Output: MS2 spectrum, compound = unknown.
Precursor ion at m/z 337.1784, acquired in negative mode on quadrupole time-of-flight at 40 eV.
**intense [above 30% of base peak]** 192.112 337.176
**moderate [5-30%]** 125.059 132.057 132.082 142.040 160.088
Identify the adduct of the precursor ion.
[M-H]-
Top-ranked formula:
C18H22N6O
Write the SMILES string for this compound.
COCc1n[nH]c(C2CN(c3nc(C#N)ccc3C)CC2C2CC2)n1
